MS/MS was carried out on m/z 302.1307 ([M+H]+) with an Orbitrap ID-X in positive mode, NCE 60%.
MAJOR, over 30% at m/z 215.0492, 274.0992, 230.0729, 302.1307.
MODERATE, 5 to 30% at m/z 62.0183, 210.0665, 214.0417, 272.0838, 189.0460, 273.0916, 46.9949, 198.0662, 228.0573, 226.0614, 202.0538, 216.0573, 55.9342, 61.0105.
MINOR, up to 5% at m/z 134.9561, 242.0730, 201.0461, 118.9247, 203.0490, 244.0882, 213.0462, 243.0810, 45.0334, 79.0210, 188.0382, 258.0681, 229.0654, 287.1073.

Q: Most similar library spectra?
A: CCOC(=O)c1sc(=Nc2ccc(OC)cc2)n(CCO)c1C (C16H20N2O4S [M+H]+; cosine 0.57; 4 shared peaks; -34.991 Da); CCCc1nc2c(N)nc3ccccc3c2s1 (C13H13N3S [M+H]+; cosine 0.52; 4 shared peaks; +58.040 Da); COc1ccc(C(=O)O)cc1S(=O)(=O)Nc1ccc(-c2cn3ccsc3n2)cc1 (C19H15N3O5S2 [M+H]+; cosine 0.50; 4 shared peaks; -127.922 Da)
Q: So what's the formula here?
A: C16H16FN3O2
Q: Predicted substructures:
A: aniline nitrogen, nitrile, benzene ring, pyridine, morpholine, aryl fluoride
Q: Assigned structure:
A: CCn1cc(C#N)c(=O)c2cc(F)c(N3CCOCC3)cc21
